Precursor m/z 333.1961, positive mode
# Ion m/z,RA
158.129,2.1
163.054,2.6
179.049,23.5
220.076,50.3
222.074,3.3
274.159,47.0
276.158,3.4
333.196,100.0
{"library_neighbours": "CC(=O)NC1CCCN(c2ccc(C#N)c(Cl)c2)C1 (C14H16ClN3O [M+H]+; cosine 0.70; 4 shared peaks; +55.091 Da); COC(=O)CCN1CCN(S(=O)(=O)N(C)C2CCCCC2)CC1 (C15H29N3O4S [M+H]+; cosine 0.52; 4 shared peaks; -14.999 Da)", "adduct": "[M+H]+", "formula": "C14H28N4O3S", "fragments": "274.159 C12H24N3O2S+; 220.076 C7H14N3O3S+", "groups": "amide; tertiary amine; sulfonamide; piperazine", "smiles": "CN(C1CCCCC1)S(=O)(=O)N1CCN(CCC(N)=O)CC1", "name": "3-{4-[cyclohexyl(methyl)sulfamoyl]piperazin-1-yl}propanamide", "instrument": "Bruker timsTOF Pro 2", "collision_energy": "20 eV", "ccs": "182.6"}
